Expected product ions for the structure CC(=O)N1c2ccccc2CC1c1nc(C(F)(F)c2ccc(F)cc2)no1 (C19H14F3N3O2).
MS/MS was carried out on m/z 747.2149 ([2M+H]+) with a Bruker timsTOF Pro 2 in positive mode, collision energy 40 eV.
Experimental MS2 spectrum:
374.111 -> 100
332.101 -> 40
160.077 -> 23
144.045 -> 5
118.066 -> 49
Ion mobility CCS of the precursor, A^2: 256.7
